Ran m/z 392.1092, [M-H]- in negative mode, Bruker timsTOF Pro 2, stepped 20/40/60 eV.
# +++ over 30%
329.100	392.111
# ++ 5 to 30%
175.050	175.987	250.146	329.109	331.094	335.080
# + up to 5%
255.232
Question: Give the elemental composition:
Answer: C18H23N3O3S2
Question: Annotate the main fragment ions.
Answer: 250.146 C14H20NO3-
Question: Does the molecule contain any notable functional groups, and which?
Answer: amide; thioether; benzene ring
Question: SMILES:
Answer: Cc1nnc(SCC(=O)NC(c2ccc3c(c2)OCCCO3)C(C)C)s1
